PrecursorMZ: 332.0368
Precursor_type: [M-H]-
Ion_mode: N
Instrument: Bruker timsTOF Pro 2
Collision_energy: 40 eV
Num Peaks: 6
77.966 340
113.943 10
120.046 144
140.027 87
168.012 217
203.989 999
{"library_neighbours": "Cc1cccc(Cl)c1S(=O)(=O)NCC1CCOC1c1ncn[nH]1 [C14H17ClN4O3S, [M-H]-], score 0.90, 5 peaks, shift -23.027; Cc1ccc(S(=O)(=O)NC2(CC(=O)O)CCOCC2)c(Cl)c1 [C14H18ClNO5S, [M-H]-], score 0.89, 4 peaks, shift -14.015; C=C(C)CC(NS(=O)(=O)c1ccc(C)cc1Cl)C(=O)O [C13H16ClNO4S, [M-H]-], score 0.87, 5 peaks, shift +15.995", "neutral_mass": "333.0438", "candidate_formulas": "C13H16ClNO5S (+0.9 ppm), C10H15Cl2F2N3O3 (-5.3 ppm), C10H11F4NO7 (-9.3 ppm); 92 CHNOPSFCl formulas within 10 ppm", "formula": "C13H16ClNO5S", "precursor_ion": "C13H15ClNO5S-", "groups": "carboxylic acid; sulfonamide; benzene ring; aryl chloride", "smiles": "C(C(=O)O)C1(NS(=O)(=O)c2c(C)cccc2Cl)CCOC1"}
